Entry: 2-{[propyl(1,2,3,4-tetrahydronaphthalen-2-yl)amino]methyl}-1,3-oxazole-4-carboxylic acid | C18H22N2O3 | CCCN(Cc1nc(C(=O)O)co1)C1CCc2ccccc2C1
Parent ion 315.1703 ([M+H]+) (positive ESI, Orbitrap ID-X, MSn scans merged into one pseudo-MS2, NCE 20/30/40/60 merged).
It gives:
202.159=761 [C14H20N+], 131.085=1000 [C10H11+], 129.070=87 [C10H9+],
116.062=104 [C9H8+], 115.054=121 [C9H7+], 91.054=705 [C7H7+],
72.081=122 [C4H10N+], 65.038=120 [C5H5+]
